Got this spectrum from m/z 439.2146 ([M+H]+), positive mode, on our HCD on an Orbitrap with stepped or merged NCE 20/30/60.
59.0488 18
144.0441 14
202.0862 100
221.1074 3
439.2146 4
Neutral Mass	438.2056
Candidate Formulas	C20H32F2O8 (+1.8 ppm), C16H31F5N4O2S (-3.3 ppm), C27H26N4O2 (+4.0 ppm); 72 CHNOPSFCl formulas within 5 ppm
Formula	C27H26N4O2
Fragments	221.1074 C15H13N2+; 202.0862 C12H12NO2+; 144.0441 C9H6NO+; 59.0488 C3H7O+
Smiles	COCCn1cc(C(=O)NC(Cc2ccccc2)c2nc3ccccc3[nH]2)c2ccccc21
